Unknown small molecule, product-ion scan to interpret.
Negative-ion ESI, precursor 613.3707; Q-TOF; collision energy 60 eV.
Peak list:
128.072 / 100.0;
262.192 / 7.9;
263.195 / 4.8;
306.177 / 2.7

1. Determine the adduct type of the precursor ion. [2M-H]-
2. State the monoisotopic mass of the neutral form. 307.1896
3. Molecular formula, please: C16H25N3O3
4. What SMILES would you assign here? CCc1nn(C)c(CC)c1CC(=O)N1CC(C)C(C(=O)O)C1
